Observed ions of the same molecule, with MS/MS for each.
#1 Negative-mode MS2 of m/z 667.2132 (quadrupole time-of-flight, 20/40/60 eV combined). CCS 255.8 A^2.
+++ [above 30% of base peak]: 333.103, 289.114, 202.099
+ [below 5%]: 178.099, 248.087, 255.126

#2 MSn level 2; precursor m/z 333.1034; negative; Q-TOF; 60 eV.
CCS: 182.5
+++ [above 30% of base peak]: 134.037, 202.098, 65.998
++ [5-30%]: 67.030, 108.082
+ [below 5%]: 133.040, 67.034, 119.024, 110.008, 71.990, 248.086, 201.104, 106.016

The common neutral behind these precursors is 334.1102 from 667.2132 as [2M-H]-; 334.1107 from 333.1034 as [M-H]-.
- Which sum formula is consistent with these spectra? C15H18N4O3S
- Main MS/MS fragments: from the [2M-H]- precursor, 333.103 C15H17N4O3S-, 289.114 C14H17N4OS-, 178.099 C9H12N3O-
- Best-matching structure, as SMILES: O=C(O)c1csc(CCNC(=O)c2ccnn2C2CCCC2)n1
